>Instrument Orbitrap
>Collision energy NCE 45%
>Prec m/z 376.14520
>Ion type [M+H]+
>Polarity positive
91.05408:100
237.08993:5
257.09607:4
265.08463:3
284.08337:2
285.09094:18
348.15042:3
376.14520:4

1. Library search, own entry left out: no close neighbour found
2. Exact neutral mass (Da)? 375.1383
3. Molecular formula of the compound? C22H18FN3O2
4. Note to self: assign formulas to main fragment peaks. 91.05408 C7H7+
5. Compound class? Organoheterocyclic compounds > Diazanaphthalenes > Benzodiazines
6. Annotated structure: Cc1cc(F)c(Nc2ncnc3cc(OCc4ccccc4)ccc23)cc1O
